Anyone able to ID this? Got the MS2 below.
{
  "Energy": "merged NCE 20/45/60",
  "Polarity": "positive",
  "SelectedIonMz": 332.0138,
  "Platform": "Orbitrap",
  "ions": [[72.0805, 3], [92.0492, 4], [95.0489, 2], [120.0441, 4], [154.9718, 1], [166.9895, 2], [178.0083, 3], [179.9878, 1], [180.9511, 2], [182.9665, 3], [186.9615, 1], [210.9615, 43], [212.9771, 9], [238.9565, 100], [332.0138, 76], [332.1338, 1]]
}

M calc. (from [M+H]+): 332.0138 - 1.0073 = 331.0065 Da
At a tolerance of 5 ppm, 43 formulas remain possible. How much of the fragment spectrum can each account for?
C15H10NO4PS -0.9 ppm, 100%
C9H9F3NO7P -1.1 ppm, 100%
C16H10ClNO3S -1.4 ppm, 100%
C9H9F4N3O2S2 -2.1 ppm, 100%
C9H10ClN7OS2 -3.5 ppm, 100%
Both C16H10ClNO3S and C15H10NO4PS account for the product ions equally. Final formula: C16H10ClNO3S (-1.4 ppm, RDBE 12).
How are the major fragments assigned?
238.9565 C10H4ClO3S+, loss of C6H7N
212.9771 C9H6ClO2S+, loss of C7H5NO
210.9615 C9H4ClO2S+, loss of C7H7NO
120.0441 C7H6NO+, loss of C9H5ClO2S
92.0492 C6H6N+, loss of C10H5ClO3S
Confirmed: O=C(Nc1ccccc1)c1sc2cc3c(cc2c1Cl)OCO3 (C16H10ClNO3S).
Caveat: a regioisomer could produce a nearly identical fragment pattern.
